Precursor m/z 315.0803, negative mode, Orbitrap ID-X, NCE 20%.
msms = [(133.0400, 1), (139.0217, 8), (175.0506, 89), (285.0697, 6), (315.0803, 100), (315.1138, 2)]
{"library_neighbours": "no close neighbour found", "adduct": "[M-H]-", "formula": "C16H16N2O3S", "precursor_ion": "C16H15N2O3S-", "fragments": "285.0697 C15H13N2O2S-, 175.0506 C9H7N2O2-, 139.0217 C7H7OS-", "smiles": "CC(=O)Nc1cccc(NC(=O)c2cc3c(s2)CCOC3)c1"}
